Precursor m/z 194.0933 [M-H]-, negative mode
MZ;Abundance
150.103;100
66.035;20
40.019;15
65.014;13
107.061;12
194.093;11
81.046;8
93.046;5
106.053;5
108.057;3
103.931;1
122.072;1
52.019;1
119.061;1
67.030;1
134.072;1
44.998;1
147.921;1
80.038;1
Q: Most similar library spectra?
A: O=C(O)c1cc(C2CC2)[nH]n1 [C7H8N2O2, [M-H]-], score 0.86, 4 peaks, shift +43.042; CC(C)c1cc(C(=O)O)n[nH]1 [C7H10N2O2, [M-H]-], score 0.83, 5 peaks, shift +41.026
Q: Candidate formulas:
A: C9H13N3O2 (-1.0 ppm)
Q: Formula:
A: C9H13N3O2
Q: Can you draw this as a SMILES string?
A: N1(C)CCCC1c1cc(C(=O)O)n[nH]1
Q: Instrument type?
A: Orbitrap ID-X, MSn scans merged into one pseudo-MS2
Q: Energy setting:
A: merged NCE 20/30/40/60
